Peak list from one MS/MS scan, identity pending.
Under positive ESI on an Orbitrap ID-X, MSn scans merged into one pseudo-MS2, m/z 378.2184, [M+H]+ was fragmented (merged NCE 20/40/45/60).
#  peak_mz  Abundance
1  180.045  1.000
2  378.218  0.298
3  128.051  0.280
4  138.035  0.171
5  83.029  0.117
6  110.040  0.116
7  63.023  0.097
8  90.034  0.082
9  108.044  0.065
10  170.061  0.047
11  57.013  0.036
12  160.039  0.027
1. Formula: C20H28FN3O3
2. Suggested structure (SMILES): CC(=O)Nc1cc(C(=O)N2CCC(CCN3CCOCC3)CC2)ccc1F
